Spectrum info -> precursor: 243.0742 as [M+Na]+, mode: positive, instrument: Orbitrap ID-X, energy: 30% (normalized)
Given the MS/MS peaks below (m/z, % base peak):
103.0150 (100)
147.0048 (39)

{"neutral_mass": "220.0848", "precursor_ion": "C11H12N2NaO3+", "formula": "C11H12N2O3", "rdbe": "7", "smiles": "c1(C(=O)O)ccc(Cn2nc(C)cc2C)o1"}
